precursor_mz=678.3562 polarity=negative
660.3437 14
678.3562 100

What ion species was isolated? [M-H]-
Based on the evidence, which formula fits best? C30H49N9O9
What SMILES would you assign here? CC(C)C(NC(=O)C(CC(=O)O)NC(=O)C(CCCCN)NC(=O)C(N)CCCN=C(N)N)C(=O)NC(Cc1ccc(O)cc1)C(=O)O
Molecule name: Thymopentin
MS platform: Orbitrap ID-X
Energy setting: NCE 20
